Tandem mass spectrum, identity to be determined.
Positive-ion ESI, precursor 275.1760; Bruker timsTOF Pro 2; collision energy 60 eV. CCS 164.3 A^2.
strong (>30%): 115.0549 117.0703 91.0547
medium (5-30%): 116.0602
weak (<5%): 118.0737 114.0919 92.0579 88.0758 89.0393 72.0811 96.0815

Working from [M+H]+: M = 275.1760 - 1.0073 = 274.1687 Da.
Accurate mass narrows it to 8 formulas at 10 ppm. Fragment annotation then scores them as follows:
C9H22N8S -0.3 ppm, 23%
C13H23FN2O3 -2.0 ppm, 10%
C16H22N2O2 +2.2 ppm, 100%
C11H23ClN6 +5.3 ppm, 3%
C9H19FN8O +7.8 ppm, 26%
Top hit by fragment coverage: C16H22N2O2 [+2.2 ppm, RDBE 7]
Interpretation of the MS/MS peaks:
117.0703 C9H9+, loss of C7H14N2O2
115.0549 C9H7+, loss of C7H16N2O2
114.0919 C6H12NO+, loss of C10H11NO
91.0547 C7H7+, loss of C9H16N2O2; benzyl/tropylium
Which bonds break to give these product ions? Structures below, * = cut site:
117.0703 *C1Cc2ccccc2C1
115.0549 *C1Cc2ccccc2C1
114.0919 *CC1CN(C)CCO1
So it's CN1CCOC(CNC(=O)C2Cc3ccccc3C2)C1, which fits C16H22N2O2.
